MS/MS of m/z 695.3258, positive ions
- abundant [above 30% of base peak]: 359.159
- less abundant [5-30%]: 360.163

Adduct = [2M+Na]+
Formula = C17H24N2O5
Fragments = 359.159 C17H24N2NaO5+
Instrument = Bruker timsTOF Pro 2
Collision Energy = stepped 20/40/60 eV
Ccs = 247.4
